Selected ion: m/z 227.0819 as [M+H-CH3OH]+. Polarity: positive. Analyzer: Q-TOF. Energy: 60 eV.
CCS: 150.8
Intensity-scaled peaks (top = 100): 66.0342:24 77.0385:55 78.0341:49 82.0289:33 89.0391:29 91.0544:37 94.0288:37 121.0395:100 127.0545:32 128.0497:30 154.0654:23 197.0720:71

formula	C14H14N2O3
smiles	c1(C(OC)C(=O)Nc2cnccc2O)ccccc1
